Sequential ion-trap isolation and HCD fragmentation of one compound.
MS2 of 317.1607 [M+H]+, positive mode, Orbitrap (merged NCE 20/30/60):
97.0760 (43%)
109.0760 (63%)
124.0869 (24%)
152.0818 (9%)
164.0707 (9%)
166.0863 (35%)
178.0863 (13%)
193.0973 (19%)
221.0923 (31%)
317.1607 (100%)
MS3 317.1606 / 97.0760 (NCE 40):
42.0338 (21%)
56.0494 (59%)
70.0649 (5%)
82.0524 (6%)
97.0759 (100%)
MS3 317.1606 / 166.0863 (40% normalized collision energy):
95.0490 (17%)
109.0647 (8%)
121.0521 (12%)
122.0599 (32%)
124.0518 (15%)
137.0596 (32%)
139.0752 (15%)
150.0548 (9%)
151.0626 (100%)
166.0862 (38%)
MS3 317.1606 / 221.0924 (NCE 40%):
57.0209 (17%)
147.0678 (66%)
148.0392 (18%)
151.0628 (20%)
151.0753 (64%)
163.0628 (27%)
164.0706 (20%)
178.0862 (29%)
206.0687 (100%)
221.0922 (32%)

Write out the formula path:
C16H21N4O3+, minus C11H12N2O3 gives C5H9N2+
C16H21N4O3+, minus C7H9N3O gives C9H12NO2+
C16H21N4O3+, minus C5H8N2 gives C11H13N2O3+
1. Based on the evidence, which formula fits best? C16H20N4O3
2. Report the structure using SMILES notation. n1(CC(=O)NN=Cc2ccc(OC)cc2OC)nc(C)cc1C
3. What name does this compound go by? N'-(2,4-dimethoxybenzylidene)-2-(3,5-dimethyl-1H-pyrazol-1-yl)acetohydrazide
